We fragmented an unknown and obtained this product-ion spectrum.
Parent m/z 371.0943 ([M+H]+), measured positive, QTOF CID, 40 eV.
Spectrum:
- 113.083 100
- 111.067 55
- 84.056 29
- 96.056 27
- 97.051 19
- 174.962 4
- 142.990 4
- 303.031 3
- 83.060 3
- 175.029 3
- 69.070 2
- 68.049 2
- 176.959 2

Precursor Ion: C15H20ClN4O3S+
Formula: C15H19ClN4O3S
Rdbe: 8
Groups: sulfonamide, benzene ring, aryl chloride
Smiles: Cn1nncc1CNS(=O)(=O)c1cc(Cl)ccc1OCCC1CC1
